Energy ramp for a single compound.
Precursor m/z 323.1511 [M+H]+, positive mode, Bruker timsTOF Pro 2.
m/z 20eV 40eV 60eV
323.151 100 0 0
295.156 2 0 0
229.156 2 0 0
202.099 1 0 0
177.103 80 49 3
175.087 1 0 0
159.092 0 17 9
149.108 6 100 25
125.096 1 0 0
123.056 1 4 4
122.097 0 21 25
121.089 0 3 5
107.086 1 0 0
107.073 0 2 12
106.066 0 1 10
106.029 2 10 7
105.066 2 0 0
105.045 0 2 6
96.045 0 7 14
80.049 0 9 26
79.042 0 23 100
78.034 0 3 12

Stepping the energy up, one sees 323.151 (C18H19N4O2+) lose its lead to 79.042 (C5H5N+).
What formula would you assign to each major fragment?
177.103 C10H13N2O+, 159.092 C10H11N2+, 149.108 C9H13N2+, 106.029 C6H4NO+, 96.045 C5H6NO+, 80.049 C5H6N+, 79.042 C5H5N+, 78.034 C5H4N+
Proposed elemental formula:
C18H18N4O2
Enter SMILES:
CC(C)C(NC(=O)c1ccncc1)c1nc(-c2ccccc2)no1
